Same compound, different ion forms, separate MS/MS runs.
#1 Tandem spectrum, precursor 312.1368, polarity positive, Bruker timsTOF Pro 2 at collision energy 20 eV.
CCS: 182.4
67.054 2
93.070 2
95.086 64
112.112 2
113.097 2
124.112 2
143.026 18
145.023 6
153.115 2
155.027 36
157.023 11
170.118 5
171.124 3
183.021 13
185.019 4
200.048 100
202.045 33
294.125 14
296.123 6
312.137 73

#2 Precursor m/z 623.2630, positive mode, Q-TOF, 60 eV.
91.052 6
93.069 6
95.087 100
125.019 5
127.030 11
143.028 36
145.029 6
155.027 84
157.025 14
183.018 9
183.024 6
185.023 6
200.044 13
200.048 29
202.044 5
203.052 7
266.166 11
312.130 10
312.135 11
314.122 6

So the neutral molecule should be 311.1295 from 312.1368 as [M+H]+, 311.1279 from 623.2630 as [2M+H]+.
1. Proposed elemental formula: C16H22ClNO3
2. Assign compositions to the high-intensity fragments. from the [2M+H]+ precursor, 312.135 C16H23ClNO3+, 200.048 C9H11ClNO2+, 155.027 C8H8ClO+, 95.087 C7H11+, 91.052 C7H7+
3. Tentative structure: Cc1c(Cl)cccc1OCC(=O)NC1CCC(CO)CC1
4. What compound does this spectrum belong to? 2-(3-chloro-2-methylphenoxy)-N-[(1s,4s)-4-(hydroxymethyl)cyclohexyl]acetamide
